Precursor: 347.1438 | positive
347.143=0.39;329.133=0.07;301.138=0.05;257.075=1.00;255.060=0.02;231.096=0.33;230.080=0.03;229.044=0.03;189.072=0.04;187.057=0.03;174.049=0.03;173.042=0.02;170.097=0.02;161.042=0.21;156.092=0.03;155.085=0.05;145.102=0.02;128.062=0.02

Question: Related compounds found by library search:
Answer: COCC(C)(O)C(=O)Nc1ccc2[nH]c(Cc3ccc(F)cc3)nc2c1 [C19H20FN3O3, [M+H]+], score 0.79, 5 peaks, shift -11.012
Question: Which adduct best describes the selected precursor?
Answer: [M+H]+
Question: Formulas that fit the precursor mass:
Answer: C18H22N2O3S (+4.1 ppm), C21H18F4 (+6.0 ppm), C11H23FN2O9 (-6.5 ppm), C17H21F3O4 (-7.7 ppm); 76 CHNOPSFCl formulas within 10 ppm
Question: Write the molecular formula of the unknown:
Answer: C18H22N2O3S
Question: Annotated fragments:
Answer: 329.133 C18H21N2O2S+, 301.138 C17H21N2OS+, 257.075 C14H13N2OS+, 231.096 C13H15N2S+
Question: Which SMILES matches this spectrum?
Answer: Cc1sc(NC(=O)C(C)(O)C(C)O)nc1-c1ccc2c(c1)CCC2
Question: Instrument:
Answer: Bruker timsTOF Pro 2
Question: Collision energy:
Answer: stepped 20/40/60 eV
Question: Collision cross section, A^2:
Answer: 191.2
